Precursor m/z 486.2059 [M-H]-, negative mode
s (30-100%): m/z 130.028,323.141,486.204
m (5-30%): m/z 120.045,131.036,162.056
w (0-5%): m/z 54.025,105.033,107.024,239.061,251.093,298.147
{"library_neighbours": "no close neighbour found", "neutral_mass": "487.2132", "formula": "C26H26FN7O2", "fragments": "323.141 C17H16FN6-; 251.093 C14H11N4O-; 162.056 C9H8NO2-; 131.036 C6H3N4-; 120.045 C7H6NO-", "rdbe": "17", "class": "Organoheterocyclic compounds > Diazinanes > Piperazines", "groups": "amide, tertiary amine, aniline nitrogen, benzene ring, piperazine, pyrimidine, aryl fluoride", "smiles": "C=CC(=O)Nc1cccc(Oc2nc(Nc3ccc(N4CCN(C)CC4)c(F)c3)nc3[nH]ccc23)c1", "name": "Avitinib", "instrument": "Orbitrap ID-X", "collision_energy": "merged NCE 20/45/60"}
